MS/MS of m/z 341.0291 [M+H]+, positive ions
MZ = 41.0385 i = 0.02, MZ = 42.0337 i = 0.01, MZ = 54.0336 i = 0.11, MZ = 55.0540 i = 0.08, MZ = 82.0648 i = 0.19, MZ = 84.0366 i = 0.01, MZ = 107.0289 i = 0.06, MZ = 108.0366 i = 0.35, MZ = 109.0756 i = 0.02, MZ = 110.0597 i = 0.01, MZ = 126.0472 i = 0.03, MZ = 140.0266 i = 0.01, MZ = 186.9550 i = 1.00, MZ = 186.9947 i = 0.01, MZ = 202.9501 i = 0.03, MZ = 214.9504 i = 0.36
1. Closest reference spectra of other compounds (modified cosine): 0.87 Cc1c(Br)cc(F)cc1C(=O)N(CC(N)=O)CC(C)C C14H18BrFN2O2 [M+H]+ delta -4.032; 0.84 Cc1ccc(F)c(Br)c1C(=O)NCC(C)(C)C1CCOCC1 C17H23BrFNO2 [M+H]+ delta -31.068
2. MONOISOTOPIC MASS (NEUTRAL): 340.0223
3. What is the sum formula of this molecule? C14H14BrFN2O2
4. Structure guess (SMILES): CCc1nc(CNC(=O)c2cc(F)cc(Br)c2C)co1
5. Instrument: Orbitrap ID-X
6. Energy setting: NCE 60
